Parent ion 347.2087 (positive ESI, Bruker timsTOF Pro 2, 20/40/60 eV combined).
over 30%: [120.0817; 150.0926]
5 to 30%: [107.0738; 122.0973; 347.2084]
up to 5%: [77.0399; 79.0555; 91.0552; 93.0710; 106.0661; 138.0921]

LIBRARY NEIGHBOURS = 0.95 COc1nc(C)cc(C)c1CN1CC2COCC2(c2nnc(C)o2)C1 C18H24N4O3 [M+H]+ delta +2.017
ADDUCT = [M+H]+
FORMULA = C18H26N4O3
PRECURSOR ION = C18H27N4O3+
GROUPS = alcohol, methoxy, tertiary amine, pyridine, piperidine
SMILES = COc1nc(C)cc(C)c1CN1CCCC(O)(Cc2nc(C)no2)C1
NAME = 1-[(2-methoxy-4,6-dimethylpyridin-3-yl)methyl]-3-[(3-methyl-1,2,4-oxadiazol-5-yl)methyl]piperidin-3-ol
